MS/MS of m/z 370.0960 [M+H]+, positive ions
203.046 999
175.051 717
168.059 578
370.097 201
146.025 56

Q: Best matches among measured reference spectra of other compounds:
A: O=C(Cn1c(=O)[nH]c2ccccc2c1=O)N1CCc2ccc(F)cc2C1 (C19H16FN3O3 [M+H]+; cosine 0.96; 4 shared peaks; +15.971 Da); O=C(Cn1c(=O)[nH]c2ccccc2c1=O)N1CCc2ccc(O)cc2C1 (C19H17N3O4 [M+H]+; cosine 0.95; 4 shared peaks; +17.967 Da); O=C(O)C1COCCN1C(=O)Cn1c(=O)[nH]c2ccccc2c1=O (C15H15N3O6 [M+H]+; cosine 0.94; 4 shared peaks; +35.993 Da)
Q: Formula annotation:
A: C19H16ClN3O3
Q: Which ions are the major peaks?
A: 168.059 C9H11ClN+; 146.025 C8H4NO2+
Q: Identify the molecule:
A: 3-[2-(5-chloro-1,2,3,4-tetrahydroisoquinolin-2-yl)-2-oxoethyl]-1,2,3,4-tetrahydroquinazoline-2,4-dione
Q: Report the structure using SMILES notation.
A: O=C(Cn1c(=O)[nH]c2ccccc2c1=O)N1CCc2c(Cl)cccc2C1
Q: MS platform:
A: Bruker timsTOF Pro 2
Q: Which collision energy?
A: 20 eV
Q: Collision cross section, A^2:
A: 183.7
